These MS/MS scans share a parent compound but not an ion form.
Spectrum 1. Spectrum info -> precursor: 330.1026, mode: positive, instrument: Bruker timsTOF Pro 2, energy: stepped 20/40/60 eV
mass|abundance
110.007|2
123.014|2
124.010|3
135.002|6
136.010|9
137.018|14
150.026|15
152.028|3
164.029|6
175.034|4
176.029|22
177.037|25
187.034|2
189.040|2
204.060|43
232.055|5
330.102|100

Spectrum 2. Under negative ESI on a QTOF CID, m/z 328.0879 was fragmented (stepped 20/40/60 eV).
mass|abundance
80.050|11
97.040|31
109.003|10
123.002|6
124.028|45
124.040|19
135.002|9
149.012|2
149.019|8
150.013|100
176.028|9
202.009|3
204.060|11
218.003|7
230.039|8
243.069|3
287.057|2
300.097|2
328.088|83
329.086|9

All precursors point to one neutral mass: 329.0953 from 330.1026 as [M+H]+; 329.0952 from 328.0879 as [M-H]-.
Which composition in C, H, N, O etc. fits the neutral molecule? C15H15N5O2S. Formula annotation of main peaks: from the [M-H]- precursor, 204.060 C10H10N3S-, 150.013 C6H4N3S-, 124.040 C6H6NO2-, 97.040 C4H5N2O-, 80.050 C5H6N-. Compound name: N-(3-methyl-1,2-oxazol-4-yl)-1-{thieno[2,3-d]pyrimidin-4-yl}pyrrolidine-2-carboxamide. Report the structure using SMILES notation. Cc1nocc1NC(=O)C1CCCN1c1ncnc2sccc12.
